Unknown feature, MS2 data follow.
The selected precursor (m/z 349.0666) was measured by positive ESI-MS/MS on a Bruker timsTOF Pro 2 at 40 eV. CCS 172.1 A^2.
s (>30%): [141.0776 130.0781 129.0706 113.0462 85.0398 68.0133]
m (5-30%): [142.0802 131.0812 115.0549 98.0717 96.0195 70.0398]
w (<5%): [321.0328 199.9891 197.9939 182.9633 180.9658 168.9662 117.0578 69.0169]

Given [M+H]+, one obtains M = 349.0666 - 1.0073 = 348.0593 Da.
Elemental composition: C15H17BrN4O, +2.2 ppm, RDBE 9.
Assign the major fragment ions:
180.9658 C8H6Br+, loss of C7H12N4O
141.0776 C5H9N4O+, loss of C10H9Br
130.0781 C10H10+, loss of C5H8BrN4O
129.0706 C10H9+, loss of C5H9BrN4O
113.0462 C3H5N4O+, loss of C12H13Br
98.0717 C4H8N3+, loss of C11H10BrNO
96.0195 C3H2N3O+, loss of C12H16BrN
70.0398 C2H4N3+, loss of C13H14BrNO
Portions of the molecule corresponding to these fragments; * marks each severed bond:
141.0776 *NC(=O)c1cnnn1CC
130.0781 *c1ccccc1C1(*)CCC1
129.0706 *c1ccccc1C1(*)CCC1
113.0462 *NC(=O)c1cnnn1*
Everything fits CCn1nncc1C(=O)NC1(c2ccccc2Br)CCC1, a C15H17BrN4O molecule.
